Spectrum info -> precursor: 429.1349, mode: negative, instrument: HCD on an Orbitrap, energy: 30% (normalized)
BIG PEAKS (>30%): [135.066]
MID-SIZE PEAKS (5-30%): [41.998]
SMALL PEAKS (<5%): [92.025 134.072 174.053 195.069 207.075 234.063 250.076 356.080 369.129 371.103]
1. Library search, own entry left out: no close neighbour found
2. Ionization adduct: [M-H]-
3. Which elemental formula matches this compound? C19H22N6O4S
4. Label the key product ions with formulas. 207.075 C8H9N5O2-, 41.998 CNO-
5. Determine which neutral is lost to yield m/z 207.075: C11H12NO2S
6. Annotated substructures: amide, methoxy, thioether, benzene ring, pyrimidine
7. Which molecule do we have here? N-(3,4-DIMETHOXYPHENYL)-2-[3-OXO-7-(THIOMORPHOLIN-4-YL)-2H,3H-[1,2,4]TRIAZOLO[4,3-A]PYRIMIDIN-2-YL]ACETAMIDE
8. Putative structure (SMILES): COc1ccc(NC(=O)Cn2nc3nc(N4CCSCC4)ccn3c2=O)cc1OC
